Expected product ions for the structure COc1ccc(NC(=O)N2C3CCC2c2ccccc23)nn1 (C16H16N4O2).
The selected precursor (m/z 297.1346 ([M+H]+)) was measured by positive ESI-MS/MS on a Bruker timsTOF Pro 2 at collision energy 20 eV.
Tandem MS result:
111.0433[2], 126.0666[65] = C5H8N3O+, 129.0704[52] = C10H9+, 152.0459[83] = C6H6N3O2+, 169.0726[100] = C6H9N4O2+, 297.1346[5] = C16H17N4O2+
